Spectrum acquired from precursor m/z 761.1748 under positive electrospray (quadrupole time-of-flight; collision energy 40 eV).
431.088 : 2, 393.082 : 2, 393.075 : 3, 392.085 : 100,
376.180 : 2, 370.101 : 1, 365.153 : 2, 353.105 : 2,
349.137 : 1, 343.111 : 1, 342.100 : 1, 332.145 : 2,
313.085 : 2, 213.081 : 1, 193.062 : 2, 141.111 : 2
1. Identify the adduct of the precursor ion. [2M+Na]+
2. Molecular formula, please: C16H14F3N3O4
3. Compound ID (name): (6S)-6-(hydroxymethyl)-4-{5-[2-(trifluoromethyl)phenyl]-1,2-oxazole-3-carbonyl}piperazin-2-one
4. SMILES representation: O=C(c1cc(-c2ccccc2C(F)(F)F)on1)N1CC(=O)NC(CO)C1
